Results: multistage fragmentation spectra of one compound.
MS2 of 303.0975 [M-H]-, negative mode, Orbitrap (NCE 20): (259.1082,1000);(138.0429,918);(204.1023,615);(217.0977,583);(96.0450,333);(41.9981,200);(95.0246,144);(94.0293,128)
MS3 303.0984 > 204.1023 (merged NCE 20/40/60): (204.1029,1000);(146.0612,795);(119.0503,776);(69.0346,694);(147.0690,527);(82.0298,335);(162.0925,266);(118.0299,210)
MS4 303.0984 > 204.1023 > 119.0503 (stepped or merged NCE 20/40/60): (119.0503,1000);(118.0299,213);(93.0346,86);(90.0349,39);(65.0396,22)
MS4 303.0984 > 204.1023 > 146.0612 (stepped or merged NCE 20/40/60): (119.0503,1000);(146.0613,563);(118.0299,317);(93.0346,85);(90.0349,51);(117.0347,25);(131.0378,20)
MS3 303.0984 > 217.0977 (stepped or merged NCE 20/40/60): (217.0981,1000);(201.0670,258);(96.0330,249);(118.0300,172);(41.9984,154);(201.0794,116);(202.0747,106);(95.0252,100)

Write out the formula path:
C15H15N2O5- -(C3H2O3)-> C12H13N2O2-
Composition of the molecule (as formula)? C15H16N2O5. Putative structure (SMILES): COc1ccc(C(NC(=O)Cc2cc(C)on2)C(=O)O)cc1.
